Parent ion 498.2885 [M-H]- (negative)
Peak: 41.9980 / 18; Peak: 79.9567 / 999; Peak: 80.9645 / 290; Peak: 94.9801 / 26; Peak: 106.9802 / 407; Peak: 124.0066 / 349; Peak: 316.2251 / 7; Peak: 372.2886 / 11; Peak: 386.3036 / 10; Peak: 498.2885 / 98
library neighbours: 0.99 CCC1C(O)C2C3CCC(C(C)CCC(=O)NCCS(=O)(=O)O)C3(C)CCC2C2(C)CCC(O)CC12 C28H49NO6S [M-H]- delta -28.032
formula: C26H45NO6S
precursor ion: C26H44NO6S-
fragments: 124.0066 C2H6NO3S-, 106.9802 C2H3O3S-, 79.9567 O3S-
diagnostic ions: 124.0066 = taurine, 79.9567 = SO3 radical anion
rdbe: 5
np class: Terpenoids > Steroids > Cholane steroids
smiles: CC(CCC(=O)NCCS(=O)(=O)O)C1CCC2C3C(O)CC4CC(O)CCC4(C)C3CCC12C
reported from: Homo sapiens
instrument: Orbitrap ID-X
collision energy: NCE 75
